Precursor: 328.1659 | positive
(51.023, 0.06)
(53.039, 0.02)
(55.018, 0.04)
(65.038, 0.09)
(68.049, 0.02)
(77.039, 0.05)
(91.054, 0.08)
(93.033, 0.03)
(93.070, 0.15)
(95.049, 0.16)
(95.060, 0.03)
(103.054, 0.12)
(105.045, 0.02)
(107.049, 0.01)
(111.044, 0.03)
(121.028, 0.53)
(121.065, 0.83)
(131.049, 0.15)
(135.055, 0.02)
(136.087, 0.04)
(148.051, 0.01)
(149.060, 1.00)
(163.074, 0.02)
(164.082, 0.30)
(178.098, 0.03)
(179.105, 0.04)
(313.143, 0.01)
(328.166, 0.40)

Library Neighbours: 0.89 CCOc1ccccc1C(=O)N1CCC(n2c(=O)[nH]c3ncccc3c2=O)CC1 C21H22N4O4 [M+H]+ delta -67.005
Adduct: [M+H]+
Formula: C18H21N3O3
Diagnostic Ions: 77.039 = phenyl
Smiles: CCOc1ccccc1C(=O)N1CCN(C)c2nc(OC)ccc21
Instrument: Orbitrap ID-X, MSn scans merged into one pseudo-MS2
Collision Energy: NCE 20/30/40/45/60 merged
